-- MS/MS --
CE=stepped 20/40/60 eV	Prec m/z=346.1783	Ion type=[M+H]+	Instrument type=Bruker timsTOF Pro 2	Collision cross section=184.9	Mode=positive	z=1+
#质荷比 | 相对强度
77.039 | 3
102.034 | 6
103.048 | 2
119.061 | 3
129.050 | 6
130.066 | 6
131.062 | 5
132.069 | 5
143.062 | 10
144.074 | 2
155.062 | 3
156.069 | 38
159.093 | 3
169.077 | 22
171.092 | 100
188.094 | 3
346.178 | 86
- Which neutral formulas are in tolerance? C12H25F2N3O6 (-0.3 ppm), C17H28ClNO4 (+1.0 ppm), C16H28NO5P (+1.5 ppm), C15H30ClF2NOS (+1.6 ppm), C19H19N7 (+2.4 ppm); 46 CHNOPSFCl formulas within 10 ppm
- Molecular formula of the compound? C19H19N7
- Major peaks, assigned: 171.092 C11H11N2+, 169.077 C11H9N2+, 156.069 C10H8N2+
- Anyone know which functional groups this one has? benzene ring, imidazole, pyrimidine
- Which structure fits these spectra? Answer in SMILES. c1ccc2c(c1)nc(CNc1ncnc3c1ncn3C1CC1)n2C1CC1
- Any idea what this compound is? 9-cyclopropyl-N-[(1-cyclopropyl-1H-1,3-benzodiazol-2-yl)methyl]-9H-purin-6-amine
